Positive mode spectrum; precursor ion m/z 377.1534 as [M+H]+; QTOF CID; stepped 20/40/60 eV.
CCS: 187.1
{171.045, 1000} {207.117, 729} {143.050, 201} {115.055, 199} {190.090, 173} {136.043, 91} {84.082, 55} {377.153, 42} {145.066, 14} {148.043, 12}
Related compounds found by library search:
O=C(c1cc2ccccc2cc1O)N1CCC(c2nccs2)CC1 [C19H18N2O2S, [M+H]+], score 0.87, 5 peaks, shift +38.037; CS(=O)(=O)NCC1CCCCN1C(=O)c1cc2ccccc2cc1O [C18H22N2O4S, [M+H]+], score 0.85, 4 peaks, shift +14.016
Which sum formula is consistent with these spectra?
C19H24N2O4S
Propose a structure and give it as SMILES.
CCCS(=O)(=O)N1CCC(NC(=O)c2ccc3ccccc3c2O)CC1
Known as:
1-hydroxy-N-[1-(propane-1-sulfonyl)piperidin-4-yl]naphthalene-2-carboxamide
